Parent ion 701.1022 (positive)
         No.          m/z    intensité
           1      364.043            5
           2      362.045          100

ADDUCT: [2M+Na]+
FORMULA: C13H14ClN5O2S
INSTRUMENT: Bruker timsTOF Pro 2
COLLISION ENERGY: 20/40/60 eV combined
CCS: 255.6
